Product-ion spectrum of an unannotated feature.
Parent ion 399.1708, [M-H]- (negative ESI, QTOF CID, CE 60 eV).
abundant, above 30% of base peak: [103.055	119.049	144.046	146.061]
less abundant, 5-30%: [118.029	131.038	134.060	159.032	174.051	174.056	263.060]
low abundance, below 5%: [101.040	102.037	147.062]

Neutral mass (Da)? 400.1787. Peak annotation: 146.061 C9H8NO-, 144.046 C9H6NO-, 103.055 C8H7-. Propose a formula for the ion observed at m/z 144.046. C9H6NO-. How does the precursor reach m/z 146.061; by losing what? C16H15NO2. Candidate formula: C25H24N2O3. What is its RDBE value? 15. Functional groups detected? amide; lactam; benzene ring. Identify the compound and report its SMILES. c1cccc2c1C(C(=O)NC(C)c1cccc(OCc3ccccc3)c1)CNC2=O.
